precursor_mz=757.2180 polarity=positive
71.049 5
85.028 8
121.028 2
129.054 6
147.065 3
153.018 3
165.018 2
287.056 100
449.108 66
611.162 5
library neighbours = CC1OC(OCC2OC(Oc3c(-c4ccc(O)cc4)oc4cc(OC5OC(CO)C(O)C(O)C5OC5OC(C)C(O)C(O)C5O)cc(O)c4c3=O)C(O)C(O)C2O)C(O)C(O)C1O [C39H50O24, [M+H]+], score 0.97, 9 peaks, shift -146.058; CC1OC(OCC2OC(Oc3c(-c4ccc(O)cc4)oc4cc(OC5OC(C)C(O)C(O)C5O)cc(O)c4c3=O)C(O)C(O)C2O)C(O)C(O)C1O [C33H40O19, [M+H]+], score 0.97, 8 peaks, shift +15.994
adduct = [M+H]+
formula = C33H40O20
diagnostic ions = 153.018 = flavonoid A-ring RDA ion (1,3A+)
np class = Shikimates and Phenylpropanoids; Flavonoids; Flavonols
smiles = CC1OC(OC2C(Oc3c(-c4ccc(O)cc4)oc4cc(OC5OC(CO)C(O)C(O)C5O)cc(O)c4c3=O)OC(CO)C(O)C2O)C(O)C(O)C1O
name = Kaempferol 3-O-neohesperidoside 7-O-glucoside
instrument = Orbitrap ID-X
collision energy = merged NCE 15/20/60
